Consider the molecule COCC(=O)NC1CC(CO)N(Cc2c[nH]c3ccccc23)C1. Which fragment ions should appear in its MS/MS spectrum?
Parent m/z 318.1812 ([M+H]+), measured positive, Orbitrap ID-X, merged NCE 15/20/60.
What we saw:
mz 189.123 abundance 1.00;
mz 130.065 abundance 0.32;
mz 82.065 abundance 0.26;
mz 171.113 abundance 0.04;
mz 55.054 abundance 0.04;
mz 80.049 abundance 0.03;
mz 100.076 abundance 0.03;
mz 94.065 abundance 0.03;
mz 99.092 abundance 0.02
